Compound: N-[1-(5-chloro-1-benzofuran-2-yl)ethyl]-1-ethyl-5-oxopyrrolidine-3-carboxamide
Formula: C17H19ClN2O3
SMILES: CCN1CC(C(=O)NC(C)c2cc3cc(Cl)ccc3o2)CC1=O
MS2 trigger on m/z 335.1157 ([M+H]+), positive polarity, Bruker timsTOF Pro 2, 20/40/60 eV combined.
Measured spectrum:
mass,abundance,Annotation
179.0261,100,C10H8ClO+
116.0620,32,C9H8+
115.0546,30,C9H7+
144.0571,23,
157.0976,6,C7H13N2O2+
151.0315,6,C9H8Cl+
CCS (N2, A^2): 183.2
